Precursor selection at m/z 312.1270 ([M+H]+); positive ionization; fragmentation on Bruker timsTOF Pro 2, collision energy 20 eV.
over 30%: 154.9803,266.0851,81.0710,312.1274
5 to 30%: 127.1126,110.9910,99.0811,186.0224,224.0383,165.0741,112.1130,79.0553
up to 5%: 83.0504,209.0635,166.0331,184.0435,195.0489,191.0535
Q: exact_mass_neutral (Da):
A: 311.1191
Q: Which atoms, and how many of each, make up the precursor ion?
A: C15H22NO4S+
Q: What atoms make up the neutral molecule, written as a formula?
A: C15H21NO4S
Q: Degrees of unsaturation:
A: 6
Q: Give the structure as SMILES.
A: CCOC1CC(N(C)C(=O)c2ccc(C(=O)O)s2)C1(C)C
